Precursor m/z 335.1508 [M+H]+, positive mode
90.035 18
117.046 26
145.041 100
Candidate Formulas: C19H18N4O2 (+1.6 ppm), C16H22ClF3N2 (+3.5 ppm), C15H14N10 (+9.7 ppm); 57 CHNOPSFCl formulas within 10 ppm
Formula: C19H18N4O2
Smiles: CN(C(=O)c1cnn2ccccc12)C1CCN(c2ccccc2)C1=O
Instrument: Bruker timsTOF Pro 2
Collision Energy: 60 eV
Ccs: 180.1
